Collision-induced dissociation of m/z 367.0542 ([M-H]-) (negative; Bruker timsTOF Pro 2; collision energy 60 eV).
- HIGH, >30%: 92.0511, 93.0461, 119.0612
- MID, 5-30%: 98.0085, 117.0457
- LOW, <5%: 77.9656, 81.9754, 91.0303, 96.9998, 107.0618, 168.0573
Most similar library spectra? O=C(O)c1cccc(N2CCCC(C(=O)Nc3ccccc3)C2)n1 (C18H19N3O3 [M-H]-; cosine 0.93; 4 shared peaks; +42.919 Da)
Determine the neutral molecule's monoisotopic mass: 368.0613
Formulas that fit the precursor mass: C14H16N4O4S2 (+0.5 ppm), C12H24ClF2O2PS2 (+0.8 ppm), C10H18F2O10S (+7.1 ppm); 174 CHNOPSFCl formulas within 10 ppm
Molecular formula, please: C14H16N4O4S2
SMILES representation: Cc1nc(S(=O)(=O)N2CCN(c3ncccc3C(=O)O)CC2)cs1
